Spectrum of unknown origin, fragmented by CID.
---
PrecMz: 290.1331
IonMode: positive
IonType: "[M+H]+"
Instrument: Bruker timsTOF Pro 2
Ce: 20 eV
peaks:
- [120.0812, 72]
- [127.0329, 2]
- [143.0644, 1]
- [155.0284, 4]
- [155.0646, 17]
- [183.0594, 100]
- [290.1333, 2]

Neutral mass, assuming [M+H]+: 290.1331 - 1.0073 = 289.1258 Da.
27 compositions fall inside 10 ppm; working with C15H19N3OS (+3.3 ppm; RDBE 8).
Peak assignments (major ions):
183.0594 C8H11N2OS+, loss of C7H9N
155.0646 C7H11N2S+, loss of C8H9NO
155.0284 C6H7N2OS+, loss of C9H13N
120.0812 C8H10N+, loss of C7H10N2OS
Final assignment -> N-ethyl-2-[methyl(phenyl)amino]-N-(4-methyl-1,3-thiazol-2-yl)acetamide, C15H19N3OS, CCN(C(=O)CN(C)c1ccccc1)c1nc(C)cs1
